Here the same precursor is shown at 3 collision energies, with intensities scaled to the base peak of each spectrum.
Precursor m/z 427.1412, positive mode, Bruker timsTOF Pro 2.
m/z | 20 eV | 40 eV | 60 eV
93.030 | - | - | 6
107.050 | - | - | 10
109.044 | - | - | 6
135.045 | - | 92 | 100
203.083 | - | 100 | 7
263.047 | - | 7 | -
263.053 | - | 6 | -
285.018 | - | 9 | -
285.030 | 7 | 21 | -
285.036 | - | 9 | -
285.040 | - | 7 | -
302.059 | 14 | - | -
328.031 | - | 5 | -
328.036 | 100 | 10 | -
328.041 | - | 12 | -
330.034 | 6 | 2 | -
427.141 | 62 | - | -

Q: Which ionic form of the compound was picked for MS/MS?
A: [M+Na]+
Q: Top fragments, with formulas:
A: 328.036 C13H11N3NaO4S+; 302.059 C14H12N3O3S+
Q: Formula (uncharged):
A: C19H24N4O4S
Q: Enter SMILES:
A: COc1ccc(-c2nnc(SC(C)C(=O)NC(=O)NC3CCCCC3)o2)cc1
